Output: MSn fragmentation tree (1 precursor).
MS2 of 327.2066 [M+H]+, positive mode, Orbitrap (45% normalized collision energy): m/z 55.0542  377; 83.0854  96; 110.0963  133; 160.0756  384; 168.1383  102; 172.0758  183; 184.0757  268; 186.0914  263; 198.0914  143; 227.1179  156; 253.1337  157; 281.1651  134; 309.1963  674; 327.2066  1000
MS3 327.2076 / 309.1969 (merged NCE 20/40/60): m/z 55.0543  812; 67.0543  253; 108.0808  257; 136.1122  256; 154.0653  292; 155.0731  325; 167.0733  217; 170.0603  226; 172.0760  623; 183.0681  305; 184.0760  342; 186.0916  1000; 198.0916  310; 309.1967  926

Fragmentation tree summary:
C20H27N2O2+, minus H2O gives C20H25N2O+
Q: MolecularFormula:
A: C20H26N2O2
Q: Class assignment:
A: Cinchona alkaloids
Q: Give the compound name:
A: Hydroquinine
Q: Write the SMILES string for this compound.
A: N12CCC(CC1C(O)c1ccnc3ccc(OC)cc13)C(CC)C2
Q: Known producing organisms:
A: Cinchona calisaya, Cinchona pubescens
